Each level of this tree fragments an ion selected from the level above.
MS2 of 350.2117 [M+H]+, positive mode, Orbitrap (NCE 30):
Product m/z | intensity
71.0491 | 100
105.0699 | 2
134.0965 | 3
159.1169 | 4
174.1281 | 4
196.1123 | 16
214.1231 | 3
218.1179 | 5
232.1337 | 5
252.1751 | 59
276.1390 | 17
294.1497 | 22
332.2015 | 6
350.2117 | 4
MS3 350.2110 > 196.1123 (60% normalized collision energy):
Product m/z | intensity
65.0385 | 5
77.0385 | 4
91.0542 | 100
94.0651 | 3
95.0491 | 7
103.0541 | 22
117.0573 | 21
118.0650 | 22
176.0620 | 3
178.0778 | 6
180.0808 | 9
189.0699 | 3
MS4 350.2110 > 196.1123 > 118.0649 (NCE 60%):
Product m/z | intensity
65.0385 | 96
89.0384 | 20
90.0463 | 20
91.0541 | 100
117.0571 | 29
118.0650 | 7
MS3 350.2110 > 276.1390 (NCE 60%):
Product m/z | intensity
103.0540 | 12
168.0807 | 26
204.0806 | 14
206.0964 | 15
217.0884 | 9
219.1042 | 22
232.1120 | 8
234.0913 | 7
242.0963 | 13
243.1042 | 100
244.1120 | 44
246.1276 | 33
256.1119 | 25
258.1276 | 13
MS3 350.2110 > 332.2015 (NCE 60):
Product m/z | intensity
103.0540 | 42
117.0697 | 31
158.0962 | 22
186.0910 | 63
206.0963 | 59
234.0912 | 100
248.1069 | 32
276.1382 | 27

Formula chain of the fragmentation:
C23H28NO2+ -(C9H14O2)-> C14H14N+ -(C6H6)-> C8H8N+
C23H28NO2+ -(C4H10O)-> C19H18NO+
C23H28NO2+ -(H2O)-> C23H26NO+
FORMULA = C23H27NO2
SMILES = CC1(c2ccccc2)CC(C)(C)N(C(=O)C2CCCO2)c2ccccc21
